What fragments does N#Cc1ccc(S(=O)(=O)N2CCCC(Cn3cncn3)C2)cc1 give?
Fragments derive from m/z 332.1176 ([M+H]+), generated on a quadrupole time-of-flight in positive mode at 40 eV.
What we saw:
96.082(0.15) C6H10N+
102.035(0.76) C7H4N+
130.041(0.18)
165.997(1.00) C7H4NO2S+
205.043(0.21) C10H9N2OS+
209.038(0.61) C9H9N2O2S+
263.085(0.18) C13H15N2O2S+
275.065(0.27)
